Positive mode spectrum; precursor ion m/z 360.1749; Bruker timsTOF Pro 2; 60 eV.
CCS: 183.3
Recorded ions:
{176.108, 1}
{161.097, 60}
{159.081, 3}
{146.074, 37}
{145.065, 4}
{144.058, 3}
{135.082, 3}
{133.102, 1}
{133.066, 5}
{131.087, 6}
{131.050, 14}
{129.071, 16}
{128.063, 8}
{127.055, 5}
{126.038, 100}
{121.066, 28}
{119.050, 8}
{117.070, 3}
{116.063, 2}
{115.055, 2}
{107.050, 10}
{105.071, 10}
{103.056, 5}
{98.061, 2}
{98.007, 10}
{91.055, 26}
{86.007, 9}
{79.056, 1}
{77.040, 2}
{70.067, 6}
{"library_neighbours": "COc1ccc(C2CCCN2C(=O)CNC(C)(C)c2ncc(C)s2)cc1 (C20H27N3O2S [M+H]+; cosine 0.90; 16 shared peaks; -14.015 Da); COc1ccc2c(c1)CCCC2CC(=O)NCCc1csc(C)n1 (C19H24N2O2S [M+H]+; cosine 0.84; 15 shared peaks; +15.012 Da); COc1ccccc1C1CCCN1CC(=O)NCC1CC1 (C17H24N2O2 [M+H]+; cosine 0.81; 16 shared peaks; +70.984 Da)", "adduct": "[M+H]+", "formula": "C19H25N3O2S", "groups": "amide, methoxy, secondary amine, benzene ring, pyrrolidine, thiazole", "smiles": "COc1ccc(C2CCCN2C(=O)CNC(C)(C)c2nccs2)cc1", "name": "1-[2-(4-methoxyphenyl)pyrrolidin-1-yl]-2-{[2-(1,3-thiazol-2-yl)propan-2-yl]amino}ethan-1-one"}
